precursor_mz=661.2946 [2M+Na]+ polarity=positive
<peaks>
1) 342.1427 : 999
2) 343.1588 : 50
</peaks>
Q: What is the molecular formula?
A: C16H21N3O4
Q: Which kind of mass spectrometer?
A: Bruker timsTOF Pro 2
Q: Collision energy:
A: 20 eV
Q: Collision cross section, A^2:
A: 231.5
